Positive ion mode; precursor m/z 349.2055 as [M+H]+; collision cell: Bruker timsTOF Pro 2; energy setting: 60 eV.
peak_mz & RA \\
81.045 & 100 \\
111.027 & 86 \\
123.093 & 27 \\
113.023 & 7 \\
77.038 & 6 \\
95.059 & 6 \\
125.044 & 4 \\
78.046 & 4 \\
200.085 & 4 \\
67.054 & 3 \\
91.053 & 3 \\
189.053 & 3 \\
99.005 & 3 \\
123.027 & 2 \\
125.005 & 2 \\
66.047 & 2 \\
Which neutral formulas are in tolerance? C18H28N4OS (-0.5 ppm), C16H30FN2O3P (+1.2 ppm), C19H34Cl2O (-1.3 ppm), C15H26F2N4O3 (+2.7 ppm), C15H26F6N2 (-5.2 ppm); 32 CHNOPSFCl formulas within 10 ppm. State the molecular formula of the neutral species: C18H28N4OS. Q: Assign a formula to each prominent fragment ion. 123.093 C7H11N2+, 111.027 C6H7S+, 95.059 C5H7N2+, 81.045 C4H5N2+. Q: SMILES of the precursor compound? CCCn1cc(CNCC(c2ccc(C)s2)N2CCOCC2)cn1. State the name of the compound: [2-(5-methylthiophen-2-yl)-2-(morpholin-4-yl)ethyl][(1-propyl-1H-pyrazol-4-yl)methyl]amine.
